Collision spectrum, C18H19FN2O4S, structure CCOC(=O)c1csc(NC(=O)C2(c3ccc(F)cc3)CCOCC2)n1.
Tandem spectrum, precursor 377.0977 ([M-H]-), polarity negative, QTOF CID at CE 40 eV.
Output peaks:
mz,intensity,formula
377.099,100,C18H18FN2O4S-
271.088,16,
247.090,26,
197.002,8,C7H5N2O3S-
179.088,33,C11H12FO-
177.072,20,C11H10FO-
170.016,24,C6H6N2O2S-
159.062,3,C11H8F-
129.004,2,
129.001,7,
96.987,4,C3HN2S-
81.976,7,C3NS-
